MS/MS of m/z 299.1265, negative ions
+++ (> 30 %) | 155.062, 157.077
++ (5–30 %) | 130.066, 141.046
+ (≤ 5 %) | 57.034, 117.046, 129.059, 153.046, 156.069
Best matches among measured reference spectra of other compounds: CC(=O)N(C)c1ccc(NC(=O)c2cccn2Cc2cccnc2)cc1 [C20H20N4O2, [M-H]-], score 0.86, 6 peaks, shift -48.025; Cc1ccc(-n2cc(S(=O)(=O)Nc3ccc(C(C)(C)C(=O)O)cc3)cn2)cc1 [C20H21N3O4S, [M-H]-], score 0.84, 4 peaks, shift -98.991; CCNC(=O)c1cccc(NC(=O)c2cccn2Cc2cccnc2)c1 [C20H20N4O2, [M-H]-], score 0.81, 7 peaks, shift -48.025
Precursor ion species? [M-H]-
Uncharged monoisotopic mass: 300.1335
State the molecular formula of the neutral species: C14H16N6O2
Ion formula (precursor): C14H15N6O2-
Suggested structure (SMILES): CC(C)OC(=O)C1=C(C)Nc2nnnn2C1c1cccnc1
Instrument: Orbitrap ID-X
Collision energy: 60% (normalized)
